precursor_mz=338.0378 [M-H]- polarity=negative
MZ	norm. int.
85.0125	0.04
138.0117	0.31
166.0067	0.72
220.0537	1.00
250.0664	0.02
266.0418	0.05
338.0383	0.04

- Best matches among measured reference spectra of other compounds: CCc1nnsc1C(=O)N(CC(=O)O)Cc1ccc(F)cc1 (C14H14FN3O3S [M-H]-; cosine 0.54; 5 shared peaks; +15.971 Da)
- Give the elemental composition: C14H14ClN3O3S
- Which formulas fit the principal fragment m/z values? 166.0067 C8H5ClNO-, 138.0117 C7H5ClN-
- Functional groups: carboxylic acid, amide, benzene ring, aryl chloride
- Translate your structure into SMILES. Clc1ccc(CN(CC(=O)O)C(=O)c2snnc2CC)cc1
- MS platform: Bruker timsTOF Pro 2
- Energy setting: 20 eV
- Collision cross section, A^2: 176.8
